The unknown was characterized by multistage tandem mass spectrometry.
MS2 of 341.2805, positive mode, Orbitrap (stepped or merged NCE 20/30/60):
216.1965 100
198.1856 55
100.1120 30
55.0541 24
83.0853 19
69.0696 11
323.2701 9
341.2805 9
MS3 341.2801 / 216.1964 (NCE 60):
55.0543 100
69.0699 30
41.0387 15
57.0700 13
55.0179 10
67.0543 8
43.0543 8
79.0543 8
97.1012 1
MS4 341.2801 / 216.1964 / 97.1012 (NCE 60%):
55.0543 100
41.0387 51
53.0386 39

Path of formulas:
C19H37N2O3+, minus C7H11NO gives C12H26NO2+, minus C5H13NO2 gives C7H13+
Adduct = [M+H]+
Formula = C19H36N2O3
Class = Fatty Acyls / Fatty acids and conjugates
Smiles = O=C(O)CCCCCCCCCCCNC(=O)NC1CCCCC1
Name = CUDA
